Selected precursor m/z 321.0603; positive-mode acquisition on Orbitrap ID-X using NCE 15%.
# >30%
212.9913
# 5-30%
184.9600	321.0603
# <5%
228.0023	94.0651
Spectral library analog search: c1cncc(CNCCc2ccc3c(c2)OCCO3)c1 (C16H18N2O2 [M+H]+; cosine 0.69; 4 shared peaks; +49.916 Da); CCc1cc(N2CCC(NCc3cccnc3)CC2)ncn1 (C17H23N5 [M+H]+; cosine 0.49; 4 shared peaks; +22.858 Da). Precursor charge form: [M+H]+. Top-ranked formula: C15H17BrN2O. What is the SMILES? CCOc1ccc(CNCc2cccnc2)cc1Br.
